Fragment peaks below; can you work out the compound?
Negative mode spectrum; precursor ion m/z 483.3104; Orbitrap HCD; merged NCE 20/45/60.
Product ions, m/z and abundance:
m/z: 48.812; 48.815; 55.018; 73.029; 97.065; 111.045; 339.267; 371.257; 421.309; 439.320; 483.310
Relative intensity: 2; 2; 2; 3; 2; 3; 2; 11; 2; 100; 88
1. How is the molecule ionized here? [M-H]-
2. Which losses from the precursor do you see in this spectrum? CO2 (carbon dioxide) to 439.320
3. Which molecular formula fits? C30H44O5
4. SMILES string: CC(=CCCC(C(=O)O)C1CCC2(C)C3=C(CCC12C)C1(C)CCC(=O)C(C)(C)C1CC3)C(=O)O
5. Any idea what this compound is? (24E)-3-Oxolanosta-8,24-diene-21,26-dioic acid
